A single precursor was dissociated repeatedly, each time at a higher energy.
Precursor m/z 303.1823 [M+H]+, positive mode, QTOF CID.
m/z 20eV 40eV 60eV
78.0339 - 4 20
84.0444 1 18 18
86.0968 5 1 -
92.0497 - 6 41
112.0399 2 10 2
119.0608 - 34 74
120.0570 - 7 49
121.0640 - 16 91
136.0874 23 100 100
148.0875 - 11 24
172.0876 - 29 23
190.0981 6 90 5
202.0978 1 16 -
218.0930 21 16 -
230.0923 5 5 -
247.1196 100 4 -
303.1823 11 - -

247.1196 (C12H15N4O2+) dominates at low energy and 136.0874 (C7H10N3+) at high energy.
Formula	C16H22N4O2
Smiles	C1C(C(=O)Nc2nccnc2C2CC2)CC(=O)N1C(C)(C)C
